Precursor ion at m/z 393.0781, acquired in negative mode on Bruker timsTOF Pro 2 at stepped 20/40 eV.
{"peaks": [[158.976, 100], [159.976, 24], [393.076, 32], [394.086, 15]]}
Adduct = [M-H]-
Formula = C19H20Cl2N2O3
Smiles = O=C(NCCc1ccc(Cl)cc1Cl)C1CCN(C(=O)c2ccco2)CC1
